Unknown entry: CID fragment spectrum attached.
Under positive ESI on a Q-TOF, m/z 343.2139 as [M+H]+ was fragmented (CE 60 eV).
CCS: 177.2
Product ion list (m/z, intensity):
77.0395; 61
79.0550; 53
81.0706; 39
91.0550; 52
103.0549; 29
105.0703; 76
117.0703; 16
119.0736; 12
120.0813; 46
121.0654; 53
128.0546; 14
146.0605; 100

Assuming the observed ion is [M+H]+, M is 343.2139 - 1.0073 = 342.2066 Da.
Mass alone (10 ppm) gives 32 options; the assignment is C19H26N4O2, error +3.1 ppm, RDBE 9.
Key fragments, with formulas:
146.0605 C9H8NO+, loss of C10H19N3O
105.0703 C8H9+, loss of C11H18N4O2
91.0550 C7H7+, loss of C12H20N4O2; benzyl/tropylium
79.0550 C6H7+, loss of C13H20N4O2
77.0395 C6H5+, loss of C13H22N4O2; phenyl
Solution: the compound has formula C19H26N4O2 and SMILES Cc1nccn1Cc1cccc(CNC(=O)NCC2CCCC2O)c1.
